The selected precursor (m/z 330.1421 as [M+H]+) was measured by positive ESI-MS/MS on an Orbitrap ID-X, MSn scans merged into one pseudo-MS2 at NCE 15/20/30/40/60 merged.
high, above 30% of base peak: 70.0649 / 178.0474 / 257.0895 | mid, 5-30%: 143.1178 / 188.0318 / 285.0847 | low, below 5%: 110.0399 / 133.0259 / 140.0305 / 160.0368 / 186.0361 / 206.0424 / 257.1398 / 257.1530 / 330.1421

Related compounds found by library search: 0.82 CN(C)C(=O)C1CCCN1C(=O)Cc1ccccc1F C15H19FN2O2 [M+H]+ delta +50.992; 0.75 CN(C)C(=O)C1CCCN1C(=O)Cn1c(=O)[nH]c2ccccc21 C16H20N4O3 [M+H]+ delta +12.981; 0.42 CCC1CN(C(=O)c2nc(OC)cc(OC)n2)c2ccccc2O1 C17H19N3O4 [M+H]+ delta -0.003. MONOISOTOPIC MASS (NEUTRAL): 329.1351. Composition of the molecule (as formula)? C15H18F3N3O2. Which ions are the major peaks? 285.0847 C13H12F3N2O2+, 257.0895 C12H12F3N2O+, 188.0318 C8H5F3NO+, 143.1178 C7H15N2O+, 70.0649 C4H8N+. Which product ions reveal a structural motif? 70.0649 = pyrrolinium (proline/pyrrolidine immonium). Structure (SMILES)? CN(C)C(=O)C1CCCN1C(=O)Cc1cccc(C(F)(F)F)n1.
